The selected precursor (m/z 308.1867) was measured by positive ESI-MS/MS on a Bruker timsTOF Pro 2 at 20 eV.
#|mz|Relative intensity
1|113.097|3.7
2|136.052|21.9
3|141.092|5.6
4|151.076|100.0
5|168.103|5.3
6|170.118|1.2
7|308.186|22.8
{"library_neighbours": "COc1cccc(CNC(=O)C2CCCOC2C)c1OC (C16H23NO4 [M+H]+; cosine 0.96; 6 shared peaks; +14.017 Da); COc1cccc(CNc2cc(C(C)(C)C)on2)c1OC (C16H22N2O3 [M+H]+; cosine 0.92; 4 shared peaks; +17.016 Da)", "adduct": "[M+H]+", "neutral_mass": "307.1784", "formula": "C17H25NO4", "smiles": "CCC1OCCCC1C(=O)NCc1cccc(OC)c1OC"}
